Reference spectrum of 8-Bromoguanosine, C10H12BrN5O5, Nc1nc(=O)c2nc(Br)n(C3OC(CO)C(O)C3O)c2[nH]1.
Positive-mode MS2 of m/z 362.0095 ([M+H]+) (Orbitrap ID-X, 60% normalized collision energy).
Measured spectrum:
55.0177 4 C3H3O+
57.0333 5 C3H5O+
69.0333 3 C4H5O+
85.0282 2 C4H5O2+
151.0487 9 C5H5N5O+
170.9189 3
186.9610 4 C4H4BrN4+
187.9454 13
205.9561 8
212.9409 19 C5H2BrN4O+
229.9674 100 C5H5BrN5O+
230.9514 81
